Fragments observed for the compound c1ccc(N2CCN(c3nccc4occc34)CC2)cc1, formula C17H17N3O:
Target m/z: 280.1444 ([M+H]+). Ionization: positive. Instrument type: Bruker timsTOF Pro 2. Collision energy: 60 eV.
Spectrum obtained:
> 30 %	118.030 [C7H4NO+],90.035 [C6H4N+],77.039 [C6H5+],161.072 [C9H9N2O+]
5–30 %	106.066 [C7H8N+],159.056 [C9H7N2O+],91.055 [C7H7+],120.082 [C8H10N+],118.066 [C8H8N+],171.056 [C10H7N2O+],92.051 [C6H6N+]
